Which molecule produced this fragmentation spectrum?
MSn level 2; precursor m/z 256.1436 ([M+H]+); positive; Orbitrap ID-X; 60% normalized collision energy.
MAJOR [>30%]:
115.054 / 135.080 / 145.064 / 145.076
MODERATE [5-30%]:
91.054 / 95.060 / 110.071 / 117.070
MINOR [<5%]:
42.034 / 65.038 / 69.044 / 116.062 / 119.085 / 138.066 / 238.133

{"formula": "C15H17N3O", "smiles": "c1(C(=O)Nc2c(C)n[nH]c2C)ccc2c(c1)CCC2"}
